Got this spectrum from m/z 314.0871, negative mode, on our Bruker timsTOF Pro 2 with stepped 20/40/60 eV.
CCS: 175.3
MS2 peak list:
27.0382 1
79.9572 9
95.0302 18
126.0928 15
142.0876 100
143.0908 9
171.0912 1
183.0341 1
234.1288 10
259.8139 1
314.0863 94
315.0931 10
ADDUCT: [M-H]-
NEUTRAL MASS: 315.0941
PRECURSOR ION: C14H17FNO4S-
FORMULA: C14H18FNO4S
SMILES: O=C(O)C1CCC(NS(=O)(=O)Cc2cccc(F)c2)CC1
